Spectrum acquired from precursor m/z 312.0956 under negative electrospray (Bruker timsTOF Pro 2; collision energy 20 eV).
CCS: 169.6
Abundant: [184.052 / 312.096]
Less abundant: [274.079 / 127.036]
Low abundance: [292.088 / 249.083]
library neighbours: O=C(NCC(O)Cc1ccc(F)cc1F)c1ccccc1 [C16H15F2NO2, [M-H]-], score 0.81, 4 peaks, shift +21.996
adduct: [M-H]-
neutral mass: 313.1027
formula: C17H13F2N3O
fragments: 274.079 C17H9FN3-, 184.052 C10H6N3O-, 127.036 C7H5F2-
smiles: c1ccc(-c2ncc[nH]2)c(NC(=O)c2cc(F)c(C)cc2F)c1
